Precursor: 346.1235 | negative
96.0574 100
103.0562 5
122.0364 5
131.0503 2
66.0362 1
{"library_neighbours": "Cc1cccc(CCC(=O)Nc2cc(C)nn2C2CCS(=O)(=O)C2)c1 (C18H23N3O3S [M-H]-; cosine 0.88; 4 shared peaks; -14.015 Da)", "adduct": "[M-H]-", "candidate_formulas": "C17H21N3O3S (+1.2 ppm), C13H20F2N5O2P (-4.3 ppm), C15H20F3N3OS (+8.2 ppm), C14H22ClF4NO2 (+9.4 ppm); 71 CHNOPSFCl formulas within 10 ppm", "formula": "C17H21N3O3S", "precursor_ion": "C17H20N3O3S-", "smiles": "Cc1cc(NC(=O)CCc2ccccc2)n(C2CCS(=O)(=O)C2)n1", "instrument": "Bruker timsTOF Pro 2", "collision_energy": "60 eV", "ccs": "186.3"}
